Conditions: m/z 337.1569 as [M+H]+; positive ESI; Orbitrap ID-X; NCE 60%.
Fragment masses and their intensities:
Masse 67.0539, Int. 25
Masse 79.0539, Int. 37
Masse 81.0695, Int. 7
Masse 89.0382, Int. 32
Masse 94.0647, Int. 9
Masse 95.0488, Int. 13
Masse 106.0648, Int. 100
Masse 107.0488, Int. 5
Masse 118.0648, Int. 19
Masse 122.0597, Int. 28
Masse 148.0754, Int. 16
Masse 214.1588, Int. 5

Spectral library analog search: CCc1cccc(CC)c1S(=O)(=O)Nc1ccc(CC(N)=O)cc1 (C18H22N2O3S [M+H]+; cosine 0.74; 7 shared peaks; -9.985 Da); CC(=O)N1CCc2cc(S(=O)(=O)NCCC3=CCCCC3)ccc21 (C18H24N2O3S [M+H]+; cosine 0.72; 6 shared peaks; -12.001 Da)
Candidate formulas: C11H25N6O2PS (-0.3 ppm), C16H26ClFO4 (-2.2 ppm), C17H24N2O3S (-3.4 ppm), C13H26ClN4O2P (+4.3 ppm); 26 CHNOPSFCl formulas within 5 ppm
Assigned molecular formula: C17H24N2O3S
Assign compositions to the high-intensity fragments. 118.0648 C8H8N+; 106.0648 C7H8N+; 89.0382 C7H5+; 79.0539 C6H7+; 67.0539 C5H7+
Proposed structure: CC(=O)NCc1ccc(S(=O)(=O)N2CC3(CCCCC3)C2)cc1
